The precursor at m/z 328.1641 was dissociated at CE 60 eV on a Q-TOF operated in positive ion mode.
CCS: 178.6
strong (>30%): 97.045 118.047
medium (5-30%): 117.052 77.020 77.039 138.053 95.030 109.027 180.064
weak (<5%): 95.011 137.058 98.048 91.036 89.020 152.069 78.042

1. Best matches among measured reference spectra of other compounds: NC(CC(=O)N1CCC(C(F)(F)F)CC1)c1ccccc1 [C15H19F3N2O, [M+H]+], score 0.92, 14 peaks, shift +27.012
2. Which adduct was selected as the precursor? [M+H]+
3. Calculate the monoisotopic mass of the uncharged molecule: 327.1558
4. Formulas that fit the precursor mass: C14H25F3NO2P (-2.1 ppm), C16H20F3N3O (+3.0 ppm), C9H17F4N9 (+7.7 ppm), C15H28ClF2NS (-9.4 ppm); 36 CHNOPSFCl formulas within 10 ppm
5. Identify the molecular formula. C16H20F3N3O
6. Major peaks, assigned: 180.064 C7H9F3NO+, 138.053 C5H7F3N+, 118.047 C5H6F2N+, 117.052 C6H7F2+, 109.027 C4H4F3+, 97.045 C6H6F+, 77.039 C6H5+, 77.020 C3H3F2+
7. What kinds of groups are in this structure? primary amine; urea; benzene ring; piperidine; trifluoromethyl
8. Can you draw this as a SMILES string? NC1c2ccccc2CC1NC(=O)N1CCC(C(F)(F)F)CC1
